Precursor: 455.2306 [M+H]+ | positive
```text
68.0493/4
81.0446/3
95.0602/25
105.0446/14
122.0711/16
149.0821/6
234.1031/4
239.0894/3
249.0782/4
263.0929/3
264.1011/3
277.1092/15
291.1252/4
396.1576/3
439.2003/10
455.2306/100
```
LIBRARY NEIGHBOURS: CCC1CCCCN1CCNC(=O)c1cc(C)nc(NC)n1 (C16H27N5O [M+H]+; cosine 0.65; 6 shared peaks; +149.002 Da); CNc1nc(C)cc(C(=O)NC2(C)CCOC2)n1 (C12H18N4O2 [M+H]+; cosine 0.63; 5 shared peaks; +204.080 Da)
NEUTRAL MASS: 454.2230
FORMULA: C25H26N8O
FRAGMENTS: 439.2003 C24H23N8O+, 277.1092 C16H13N4O+, 149.0821 C7H9N4+
SMILES: CCc1cc(C(N)=O)ccc1-n1nc(C(C)C)c2c(-n3cnc(-c4cnn(C)c4)c3)ccnc21
INSTRUMENT: Orbitrap ID-X
COLLISION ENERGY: NCE 20/60 merged
